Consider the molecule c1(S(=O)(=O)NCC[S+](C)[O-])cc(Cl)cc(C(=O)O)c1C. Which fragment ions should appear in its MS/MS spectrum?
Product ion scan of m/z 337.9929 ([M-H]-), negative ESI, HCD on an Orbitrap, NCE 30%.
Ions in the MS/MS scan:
188.977	100
230.004	78
169.994	52
278.979	45
91.981	24
203.988	24
64.970	20
294.003	18
139.031	17
63.962	10
77.006	7
248.986	3
